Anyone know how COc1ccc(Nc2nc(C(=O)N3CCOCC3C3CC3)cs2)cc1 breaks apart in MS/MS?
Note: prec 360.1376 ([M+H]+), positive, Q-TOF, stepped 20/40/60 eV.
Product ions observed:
strong (>30%): 276.0811 [C13H14N3O2S+]
medium (5-30%): 134.0607 [C8H8NO+] 150.0013 165.0251 [C8H7NOS+] 205.0441 [C10H9N2OS+] 217.0315 232.0550 [C11H10N3OS+] 233.0407 360.1389 [C18H22N3O3S+]
weak (<5%): 108.0573 122.0606 [C7H8NO+] 164.0172 [C8H6NOS+] 190.0211 216.0234 [C10H6N3OS+]
CCS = 190.1
